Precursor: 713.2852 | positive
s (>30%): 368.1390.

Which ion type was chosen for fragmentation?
[2M+Na]+
Anyone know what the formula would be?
C18H20FN3O3
Precursor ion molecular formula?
C36H40F2N6NaO6+
Calculate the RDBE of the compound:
10
Instrument:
Bruker timsTOF Pro 2
Collision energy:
40 eV
Collision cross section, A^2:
247.9
